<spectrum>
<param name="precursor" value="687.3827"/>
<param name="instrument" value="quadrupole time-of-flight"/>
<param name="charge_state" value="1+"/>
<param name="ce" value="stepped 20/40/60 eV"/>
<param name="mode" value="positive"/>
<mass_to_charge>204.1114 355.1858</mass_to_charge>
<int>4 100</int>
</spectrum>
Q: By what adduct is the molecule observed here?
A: [2M+Na]+
Q: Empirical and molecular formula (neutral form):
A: C16H24N6O2
Q: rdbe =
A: 8
Q: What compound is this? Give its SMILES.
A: CC(NC(=O)NC(c1nc(C2CC2)no1)C(C)C)c1cnn(C)c1
